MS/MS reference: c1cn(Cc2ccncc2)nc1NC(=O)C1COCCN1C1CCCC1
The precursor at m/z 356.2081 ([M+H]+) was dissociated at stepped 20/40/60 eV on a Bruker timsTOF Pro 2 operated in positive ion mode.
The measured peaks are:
>30% at m/z 154.124 [C9H16NO+], 356.209 [C19H26N5O2+], 86.061 [C4H8NO+].
5-30% at m/z 175.099 [C9H11N4+].
<5% at m/z 288.147 [C14H18N5O2+], 203.093 [C10H11N4O+].
CCS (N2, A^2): 177.2
